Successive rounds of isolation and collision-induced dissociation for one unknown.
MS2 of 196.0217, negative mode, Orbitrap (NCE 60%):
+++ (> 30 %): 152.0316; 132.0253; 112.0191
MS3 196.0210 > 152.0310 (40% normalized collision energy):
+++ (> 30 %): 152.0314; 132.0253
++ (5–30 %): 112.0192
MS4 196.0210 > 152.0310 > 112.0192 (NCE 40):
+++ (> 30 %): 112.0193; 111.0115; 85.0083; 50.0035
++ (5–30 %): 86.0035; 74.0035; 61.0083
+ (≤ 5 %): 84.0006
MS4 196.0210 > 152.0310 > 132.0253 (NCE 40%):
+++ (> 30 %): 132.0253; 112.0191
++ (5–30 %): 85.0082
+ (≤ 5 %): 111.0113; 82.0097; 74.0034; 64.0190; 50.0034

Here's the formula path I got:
C9H4F2NO2- -(CO2)-> C8H4F2N- -(F2H2)-> C8H2N-
C9H4F2NO2- -(CO2)-> C8H4F2N- -(FH)-> C8H3FN-
Ionized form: [M-H]-. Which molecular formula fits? C9H5F2NO2. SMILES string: O=C(O)c1cc2c(F)cc(F)cc2[nH]1.
